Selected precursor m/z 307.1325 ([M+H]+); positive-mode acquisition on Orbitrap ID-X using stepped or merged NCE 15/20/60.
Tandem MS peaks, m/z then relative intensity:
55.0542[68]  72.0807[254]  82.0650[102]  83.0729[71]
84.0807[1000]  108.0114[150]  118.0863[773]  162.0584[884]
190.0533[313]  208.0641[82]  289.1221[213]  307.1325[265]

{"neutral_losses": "H2O (water) to 289.1221", "formula": "C12H22N2O5S", "groups": "carboxylic acid, amide, sulfonamide, piperidine", "smiles": "CCCN(CC(=O)O)C(=O)C1CCN(S(C)(=O)=O)CC1"}
